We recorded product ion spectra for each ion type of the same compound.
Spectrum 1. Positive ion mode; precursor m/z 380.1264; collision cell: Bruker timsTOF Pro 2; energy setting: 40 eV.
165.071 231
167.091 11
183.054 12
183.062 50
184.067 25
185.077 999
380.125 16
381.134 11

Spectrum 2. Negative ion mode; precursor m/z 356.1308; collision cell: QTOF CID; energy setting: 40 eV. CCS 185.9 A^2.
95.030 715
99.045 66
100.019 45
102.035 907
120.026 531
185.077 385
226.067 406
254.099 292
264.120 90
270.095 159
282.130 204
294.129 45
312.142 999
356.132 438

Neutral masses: 357.1372 from 380.1264 as [M+Na]+; 357.1381 from 356.1308 as [M-H]-.
formula	C20H20FNO4
fragments	from the [M-H]- precursor, 312.142 C19H19FNO2-, 226.067 C14H9FNO-, 120.026 C7H3FN-, 102.035 C7H4N-, 95.030 C6H4F-
smiles	c1(F)ccc(C(NC(=O)C2CC(C)C(C(=O)O)O2)c2ccccc2)cc1
